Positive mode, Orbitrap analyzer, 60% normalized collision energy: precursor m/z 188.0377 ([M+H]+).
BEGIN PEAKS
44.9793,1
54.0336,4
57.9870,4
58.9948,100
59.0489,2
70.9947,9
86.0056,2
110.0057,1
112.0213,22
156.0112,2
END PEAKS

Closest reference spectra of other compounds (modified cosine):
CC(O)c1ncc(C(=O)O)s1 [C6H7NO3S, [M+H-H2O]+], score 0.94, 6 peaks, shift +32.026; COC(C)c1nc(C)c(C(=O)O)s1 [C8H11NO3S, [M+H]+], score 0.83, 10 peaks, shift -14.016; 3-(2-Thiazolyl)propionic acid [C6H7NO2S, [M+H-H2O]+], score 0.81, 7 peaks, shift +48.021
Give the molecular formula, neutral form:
C7H9NO3S
Which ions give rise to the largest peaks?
112.0213 C5H6NS+
Canonical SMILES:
COC(C)c1ncc(C(=O)O)s1
Compound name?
2-(1-methoxyethyl)-1,3-thiazole-5-carboxylic acid
